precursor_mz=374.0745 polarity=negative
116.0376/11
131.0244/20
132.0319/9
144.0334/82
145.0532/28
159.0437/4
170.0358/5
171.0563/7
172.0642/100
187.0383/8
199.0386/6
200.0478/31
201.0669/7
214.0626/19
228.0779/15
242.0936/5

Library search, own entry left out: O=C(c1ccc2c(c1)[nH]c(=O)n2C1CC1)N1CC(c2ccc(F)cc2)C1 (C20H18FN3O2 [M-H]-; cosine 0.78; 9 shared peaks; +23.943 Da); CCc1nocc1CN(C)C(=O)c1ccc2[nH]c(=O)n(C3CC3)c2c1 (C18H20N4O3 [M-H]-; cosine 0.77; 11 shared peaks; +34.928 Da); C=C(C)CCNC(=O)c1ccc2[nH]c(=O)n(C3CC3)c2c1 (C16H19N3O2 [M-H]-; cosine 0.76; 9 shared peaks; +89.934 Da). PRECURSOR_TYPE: [M-H]-. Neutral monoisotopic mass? 375.0808. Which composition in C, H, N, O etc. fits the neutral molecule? C18H18ClN3O2S. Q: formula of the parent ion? C18H17ClN3O2S-. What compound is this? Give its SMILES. CCN(Cc1ccc(Cl)s1)C(=O)c1ccc2[nH]c(=O)n(C3CC3)c2c1. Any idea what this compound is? N-[(5-chlorothiophen-2-yl)methyl]-3-cyclopropyl-N-ethyl-2-oxo-2,3-dihydro-1H-1,3-benzodiazole-5-carboxamide. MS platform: Bruker timsTOF Pro 2. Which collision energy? 60 eV. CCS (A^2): 193.7.
